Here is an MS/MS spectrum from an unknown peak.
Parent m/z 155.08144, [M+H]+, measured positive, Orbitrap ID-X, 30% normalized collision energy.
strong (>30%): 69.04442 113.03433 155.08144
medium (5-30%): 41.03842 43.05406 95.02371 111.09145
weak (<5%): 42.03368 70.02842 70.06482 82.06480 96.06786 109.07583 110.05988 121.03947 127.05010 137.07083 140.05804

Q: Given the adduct [M+H]+, what is the neutral mass? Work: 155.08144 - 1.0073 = 154.0742 Da.
Unique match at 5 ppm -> C7H10N2O2 (-0.4 ppm, RDBE = 4)
Fragments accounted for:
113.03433 C4H5N2O2+, loss of propene (C3H6)
95.02371 C4H3N2O+, loss of C3H8O
69.04442 C3H5N2+, loss of C4H6O2
43.05406 C3H7+, loss of C4H4N2O2
41.03842 C3H5+, loss of C4H6N2O2
Record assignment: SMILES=CC(C)c1[nH]ncc1C(=O)O; formula=C7H10N2O2
